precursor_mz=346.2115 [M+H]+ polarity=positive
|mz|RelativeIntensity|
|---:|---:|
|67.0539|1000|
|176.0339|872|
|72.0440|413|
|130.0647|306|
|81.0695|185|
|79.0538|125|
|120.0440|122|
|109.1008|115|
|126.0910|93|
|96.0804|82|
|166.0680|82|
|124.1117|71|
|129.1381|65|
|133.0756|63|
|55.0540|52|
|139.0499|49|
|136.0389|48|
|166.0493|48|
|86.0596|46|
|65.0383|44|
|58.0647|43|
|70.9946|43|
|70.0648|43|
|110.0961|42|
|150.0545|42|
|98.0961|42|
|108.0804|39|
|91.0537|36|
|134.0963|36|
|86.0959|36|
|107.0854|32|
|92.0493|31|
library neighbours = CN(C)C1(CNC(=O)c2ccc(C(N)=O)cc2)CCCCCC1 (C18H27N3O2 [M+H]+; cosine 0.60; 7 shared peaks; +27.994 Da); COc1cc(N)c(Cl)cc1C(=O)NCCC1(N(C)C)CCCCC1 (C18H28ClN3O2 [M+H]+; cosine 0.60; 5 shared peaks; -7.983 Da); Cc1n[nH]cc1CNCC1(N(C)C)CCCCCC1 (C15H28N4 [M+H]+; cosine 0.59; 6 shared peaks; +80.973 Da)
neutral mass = 345.2052
formula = C19H27N3O3
groups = amide; methoxy; urea; benzene ring; pyrrolidine
smiles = COc1ccc(C(=O)N(C)C)cc1NC(=O)N1CCCC1C1CCC1
instrument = Orbitrap ID-X
collision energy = NCE 60
